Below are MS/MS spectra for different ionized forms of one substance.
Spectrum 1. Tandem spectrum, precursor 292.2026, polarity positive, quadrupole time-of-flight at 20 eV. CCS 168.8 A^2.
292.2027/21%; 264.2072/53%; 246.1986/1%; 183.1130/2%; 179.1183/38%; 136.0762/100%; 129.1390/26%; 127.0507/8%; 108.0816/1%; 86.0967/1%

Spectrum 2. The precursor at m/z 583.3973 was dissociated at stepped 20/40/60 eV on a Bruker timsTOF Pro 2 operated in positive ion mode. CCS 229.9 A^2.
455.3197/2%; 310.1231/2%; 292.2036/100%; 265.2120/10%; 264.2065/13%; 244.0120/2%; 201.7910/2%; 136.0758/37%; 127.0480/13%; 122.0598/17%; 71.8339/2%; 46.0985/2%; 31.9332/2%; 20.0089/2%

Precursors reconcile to 291.1953 from 292.2026 as [M+H]+, 291.1950 from 583.3973 as [2M+H]+.
Formula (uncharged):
C16H25N3O2
Annotate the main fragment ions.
from the [2M+H]+ precursor, 292.2036 C16H26N3O2+; 264.2065 C15H26N3O+; 136.0758 C8H10NO+; 122.0598 C7H8NO+
Structure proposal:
CC(C)CC1C(=O)NCCN1C(=O)c1cc[nH]c1C(C)C
